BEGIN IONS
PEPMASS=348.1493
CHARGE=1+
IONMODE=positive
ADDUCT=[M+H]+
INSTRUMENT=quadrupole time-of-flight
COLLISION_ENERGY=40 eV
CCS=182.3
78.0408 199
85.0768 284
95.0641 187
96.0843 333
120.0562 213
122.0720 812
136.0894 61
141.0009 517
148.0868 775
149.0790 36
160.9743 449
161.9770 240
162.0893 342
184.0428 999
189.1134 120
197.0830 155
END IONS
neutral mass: 347.1416
precursor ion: C16H22N5O2S+
fragments: 184.0428 C8H10NO2S+; 148.0868 C8H10N3+; 141.0009 C6H5O2S+; 122.0720 C6H8N3+; 85.0768 C4H9N2+
formula: C16H21N5O2S
rdbe: 9
smiles: O=S(=O)(NCCN1CCN(c2cnccn2)CC1)c1ccccc1
